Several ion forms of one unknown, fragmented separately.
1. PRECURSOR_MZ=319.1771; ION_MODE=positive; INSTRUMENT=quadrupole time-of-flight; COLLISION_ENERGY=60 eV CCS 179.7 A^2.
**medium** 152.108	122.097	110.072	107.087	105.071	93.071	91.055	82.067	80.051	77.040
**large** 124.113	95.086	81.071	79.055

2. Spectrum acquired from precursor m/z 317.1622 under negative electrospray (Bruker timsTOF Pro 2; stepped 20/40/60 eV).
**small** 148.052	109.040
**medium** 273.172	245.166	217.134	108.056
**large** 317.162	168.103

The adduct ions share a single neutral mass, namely 318.1698 from 319.1771 as [M+H]+; 318.1695 from 317.1622 as [M-H]-.
Question: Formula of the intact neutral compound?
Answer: C16H22N4O3
Question: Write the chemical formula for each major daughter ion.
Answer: from the [M+H]+ precursor, 124.113 C8H14N+; 122.097 C8H12N+; 95.086 C7H11+; 81.071 C6H9+; 79.055 C6H7+
Question: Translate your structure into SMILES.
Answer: O=C(O)C1CC2CCCCC2N1C(=O)Cn1cc(C2CC2)nn1
